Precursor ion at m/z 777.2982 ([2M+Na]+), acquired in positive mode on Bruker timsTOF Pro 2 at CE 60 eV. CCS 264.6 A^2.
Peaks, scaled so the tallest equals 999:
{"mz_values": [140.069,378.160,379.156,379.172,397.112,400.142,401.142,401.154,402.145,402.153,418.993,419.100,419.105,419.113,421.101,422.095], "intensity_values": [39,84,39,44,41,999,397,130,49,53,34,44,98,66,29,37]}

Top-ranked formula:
C22H20FN3O2
Write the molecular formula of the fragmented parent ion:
C44H40F2N6NaO4+
Best-matching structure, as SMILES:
C1CCC(Cc2cccc(F)c2)N1C(=O)c1cccc(Oc2cnccn2)c1
Name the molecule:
2-(3-{2-[(3-fluorophenyl)methyl]pyrrolidine-1-carbonyl}phenoxy)pyrazine
